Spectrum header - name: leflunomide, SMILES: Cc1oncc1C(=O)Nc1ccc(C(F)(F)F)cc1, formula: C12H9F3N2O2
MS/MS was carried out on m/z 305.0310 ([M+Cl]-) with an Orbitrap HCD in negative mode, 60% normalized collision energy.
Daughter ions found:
40.0189	5	C2H2N-
41.0029	5
65.9981	12	C3NO-
82.0295	100	C4H4NO-
102.9883	4
118.9663	3
138.0361	3
160.0379	35	C7H5F3N-
